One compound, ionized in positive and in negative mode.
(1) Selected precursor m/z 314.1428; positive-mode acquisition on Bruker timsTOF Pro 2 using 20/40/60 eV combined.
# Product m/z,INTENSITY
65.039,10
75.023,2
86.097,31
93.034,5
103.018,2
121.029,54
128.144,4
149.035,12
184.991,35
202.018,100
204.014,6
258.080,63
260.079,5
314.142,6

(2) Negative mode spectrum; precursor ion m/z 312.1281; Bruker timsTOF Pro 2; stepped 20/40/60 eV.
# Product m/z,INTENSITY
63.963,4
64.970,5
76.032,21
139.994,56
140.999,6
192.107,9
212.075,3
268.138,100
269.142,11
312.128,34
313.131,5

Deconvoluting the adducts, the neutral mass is 313.1355 from 314.1428 as [M+H]+, 313.1354 from 312.1281 as [M-H]-.
Question: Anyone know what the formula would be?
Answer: C15H23NO4S
Question: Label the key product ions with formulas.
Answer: from the [M+H]+ precursor, 258.080 C11H16NO4S+, 202.018 C7H8NO4S+, 184.991 C7H5O4S+, 121.029 C7H5O2+, 86.097 C5H12N+
Question: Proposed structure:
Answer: CC(C)CN(CC(C)C)S(=O)(=O)c1ccc(C(=O)O)cc1
Question: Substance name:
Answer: 4-[bis(2-methylpropyl)sulfamoyl]benzoic acid
